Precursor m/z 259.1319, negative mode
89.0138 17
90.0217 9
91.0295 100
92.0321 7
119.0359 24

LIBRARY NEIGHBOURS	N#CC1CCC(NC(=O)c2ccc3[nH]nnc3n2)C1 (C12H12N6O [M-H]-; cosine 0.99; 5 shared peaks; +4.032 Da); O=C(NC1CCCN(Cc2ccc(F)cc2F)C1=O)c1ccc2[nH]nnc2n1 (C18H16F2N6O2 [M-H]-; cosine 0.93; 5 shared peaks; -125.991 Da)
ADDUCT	[M-H]-
NEUTRAL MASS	260.1386
CANDIDATE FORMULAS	C9H17FN6O2 (-2.0 ppm), C12H16N6O (+2.4 ppm), C12H24N2S2 (+4.2 ppm), C17H18F2 (+5.8 ppm); 13 CHNOPSFCl formulas within 10 ppm
FORMULA	C12H16N6O
PRECURSOR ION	C12H15N6O-
FRAGMENTS	119.0359 C5H3N4-
RDBE	8
SMILES	c12ccc(C(=O)NC3CCN(C)CC3)nc1nn[nH]2
INSTRUMENT	Bruker timsTOF Pro 2
COLLISION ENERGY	60 eV
CCS	168.0
